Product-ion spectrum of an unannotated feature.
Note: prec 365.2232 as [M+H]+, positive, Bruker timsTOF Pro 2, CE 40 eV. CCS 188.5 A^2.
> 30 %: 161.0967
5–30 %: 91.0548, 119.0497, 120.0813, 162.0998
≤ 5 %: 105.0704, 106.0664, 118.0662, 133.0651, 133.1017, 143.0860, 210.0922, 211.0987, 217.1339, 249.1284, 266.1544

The [M+H]+ assignment implies a neutral mass of 365.2232 - 1.0073 = 364.2159 Da.
Entry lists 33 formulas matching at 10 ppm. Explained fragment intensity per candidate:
C20H29FN2O3 -0.8 ppm, 89%
C23H28N2O2 +2.3 ppm, 92%
C16H25FN8O +6.6 ppm, 92%
C20H32N2O2S -6.9 ppm, 88%
Coverage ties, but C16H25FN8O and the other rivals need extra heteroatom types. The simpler C23H28N2O2 is right (+2.3 ppm; RDBE 11).
Given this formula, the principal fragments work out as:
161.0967 C11H13O+, loss of C12H16N2O
120.0813 C8H10N+, loss of C15H19NO2
119.0497 C8H7O+, loss of C15H22N2O
91.0548 C7H7+, loss of C16H22N2O2; benzyl/tropylium
These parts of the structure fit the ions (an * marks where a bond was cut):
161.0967 *Cc1cccc2c1OC(C)(C)C2
120.0813 *CNc1cccc(C*)c1
91.0548 *Cc1cccc(*)c1
Formula C23H28N2O2 - structure C1CCCC(=O)N1Cc1cccc(NCc2cccc3c2OC(C)(C)C3)c1.
